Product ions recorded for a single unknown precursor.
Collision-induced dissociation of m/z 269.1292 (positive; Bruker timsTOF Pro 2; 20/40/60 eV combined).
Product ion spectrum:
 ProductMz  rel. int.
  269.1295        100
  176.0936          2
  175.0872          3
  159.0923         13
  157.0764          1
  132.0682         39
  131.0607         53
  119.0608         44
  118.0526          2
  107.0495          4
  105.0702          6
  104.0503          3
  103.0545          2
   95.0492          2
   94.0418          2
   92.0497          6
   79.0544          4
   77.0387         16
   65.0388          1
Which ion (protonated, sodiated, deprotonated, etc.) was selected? [M+H]+
The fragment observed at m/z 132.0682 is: C8H8N2+
The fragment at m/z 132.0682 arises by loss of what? C8H9O2
Are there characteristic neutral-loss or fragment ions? 77.0387 = phenyl
What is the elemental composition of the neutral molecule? C16H16N2O2
Unsaturation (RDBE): 10
Please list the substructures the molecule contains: alcohol, benzene ring, imidazole
Annotated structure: OC(COc1ccccc1)Cn1cnc2ccccc21
Compound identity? 1-(1H-1,3-benzodiazol-1-yl)-3-phenoxypropan-2-ol
